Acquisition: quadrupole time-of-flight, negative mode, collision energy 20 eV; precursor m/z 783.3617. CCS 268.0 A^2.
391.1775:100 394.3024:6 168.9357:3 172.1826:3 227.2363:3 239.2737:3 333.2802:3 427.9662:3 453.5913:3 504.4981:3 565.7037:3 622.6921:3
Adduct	[2M-H]-
Neutral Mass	392.1848
Formula	C22H24N4O3
Rdbe	13
Smiles	O=C(Nc1cccc(N2CCNC2=O)c1)C1CCCN1C(=O)Cc1ccccc1
